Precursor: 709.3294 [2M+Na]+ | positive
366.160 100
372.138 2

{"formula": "C19H22FN3O2", "instrument": "Bruker timsTOF Pro 2", "collision_energy": "20/40 eV combined"}
